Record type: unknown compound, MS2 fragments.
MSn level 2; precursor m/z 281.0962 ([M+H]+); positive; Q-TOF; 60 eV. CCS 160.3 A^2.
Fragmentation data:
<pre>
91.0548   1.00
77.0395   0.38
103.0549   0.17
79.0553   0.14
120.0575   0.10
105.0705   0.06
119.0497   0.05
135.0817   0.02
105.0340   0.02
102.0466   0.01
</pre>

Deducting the [M+H]+ adduct from the precursor gives 281.0962 - 1.0073 = 280.0889 Da.
Of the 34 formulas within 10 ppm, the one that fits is C13H16N2O3S (+2.7 ppm, RDBE 7).
Fragment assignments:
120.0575 C8H8O+, loss of C5H9N2O2S
119.0497 C8H7O+, loss of C5H10N2O2S
105.0705 C8H9+, loss of C5H8N2O3S
103.0549 C8H7+, loss of C5H10N2O3S
91.0548 C7H7+, loss of C6H10N2O3S
77.0395 C6H5+, loss of C7H12N2O3S; phenyl
Proposed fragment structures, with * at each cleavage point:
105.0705 *c1cc(*)c(C)cc1C
103.0549 *c1cc(*)c(C)cc1C
Verdict: COc1cc(S(=O)(=O)n2ccc(C)n2)c(C)cc1C (formula C13H16N2O3S).
